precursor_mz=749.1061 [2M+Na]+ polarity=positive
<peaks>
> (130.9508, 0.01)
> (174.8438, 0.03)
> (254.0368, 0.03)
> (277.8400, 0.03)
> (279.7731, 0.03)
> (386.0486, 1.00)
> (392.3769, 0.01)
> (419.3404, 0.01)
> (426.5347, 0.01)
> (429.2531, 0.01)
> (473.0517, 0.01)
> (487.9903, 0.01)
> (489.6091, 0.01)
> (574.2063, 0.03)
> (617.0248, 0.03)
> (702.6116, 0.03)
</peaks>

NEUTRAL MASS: 363.0582
FORMULA: C16H18BrN3O2
PRECURSOR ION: C32H36Br2N6NaO4+
FRAGMENTS: 386.0486 C16H18BrN3NaO2+
GROUPS: amide; benzene ring; pyrazole; aryl bromide
SMILES: Cn1ccc(CC(=O)N2CC(C)(C)Oc3cc(Br)ccc32)n1
NAME: 1-(7-bromo-2,2-dimethyl-3,4-dihydro-2H-1,4-benzoxazin-4-yl)-2-(1-methyl-1H-pyrazol-3-yl)ethan-1-one
INSTRUMENT: Bruker timsTOF Pro 2
COLLISION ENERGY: 20 eV
CCS: 240.6
